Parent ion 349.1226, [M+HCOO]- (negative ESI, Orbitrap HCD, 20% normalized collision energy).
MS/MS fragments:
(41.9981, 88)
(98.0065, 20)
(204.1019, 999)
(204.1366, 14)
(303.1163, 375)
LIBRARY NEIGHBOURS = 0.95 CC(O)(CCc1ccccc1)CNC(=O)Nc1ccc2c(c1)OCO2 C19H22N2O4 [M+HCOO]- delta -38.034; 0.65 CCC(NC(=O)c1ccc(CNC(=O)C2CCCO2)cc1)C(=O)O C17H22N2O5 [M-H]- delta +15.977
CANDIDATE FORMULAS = C16H20N2O2S (-0.5 ppm), C13H24ClF3S (+1.5 ppm), C24H16 (-2.6 ppm); 22 CHNOPSFCl formulas within 5 ppm
FORMULA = C16H20N2O2S
DIAGNOSTIC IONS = 41.9981 = cyanate
SMILES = CC(O)(CCc1ccccc1)CNC(=O)Nc1cccs1
